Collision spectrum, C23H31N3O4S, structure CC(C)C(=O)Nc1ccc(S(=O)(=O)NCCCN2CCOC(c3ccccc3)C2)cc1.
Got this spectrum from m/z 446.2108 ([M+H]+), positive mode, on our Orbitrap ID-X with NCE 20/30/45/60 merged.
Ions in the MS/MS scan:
```text
• 74.060 ... 2 "C3H8NO+"
• 105.070 ... 18 "C8H9+"
• 108.044 ... 4
• 132.081 ... 2 "C9H10N+"
• 143.073 ... 2 "C10H9N+"
• 156.011 ... 6 "C6H6NO2S+"
• 162.091 ... 5 "C10H12NO+"
• 178.042 ... 100
• 178.123 ... 16 "C11H16NO+"
• 226.054 ... 12 "C10H12NO3S+"
• 267.218 ... 3
• 446.211 ... 9 "C23H32N3O4S+"
```
